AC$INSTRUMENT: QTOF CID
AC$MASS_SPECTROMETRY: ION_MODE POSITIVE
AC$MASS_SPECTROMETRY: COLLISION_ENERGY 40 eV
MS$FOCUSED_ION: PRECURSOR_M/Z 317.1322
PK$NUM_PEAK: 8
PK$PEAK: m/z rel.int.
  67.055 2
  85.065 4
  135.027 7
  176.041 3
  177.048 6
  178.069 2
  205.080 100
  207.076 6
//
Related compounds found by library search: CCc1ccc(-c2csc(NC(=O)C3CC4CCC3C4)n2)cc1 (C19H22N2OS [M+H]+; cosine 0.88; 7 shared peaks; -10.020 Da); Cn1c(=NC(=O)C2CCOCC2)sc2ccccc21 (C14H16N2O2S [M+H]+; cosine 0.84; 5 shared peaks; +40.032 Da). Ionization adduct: [M+H]+. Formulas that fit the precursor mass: C15H14F2N6 (+0.4 ppm), C17H20N2O2S (+1.2 ppm), C13H20N2O7 (-6.7 ppm); 51 CHNOPSFCl formulas within 10 ppm. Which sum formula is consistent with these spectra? C17H20N2O2S. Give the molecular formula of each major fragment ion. 205.080 C11H13N2S+, 177.048 C9H9N2S+, 85.065 C5H9O+. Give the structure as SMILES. C1(C(=O)Nc2nc(-c3ccc(CC)cc3)cs2)CCOCC1.
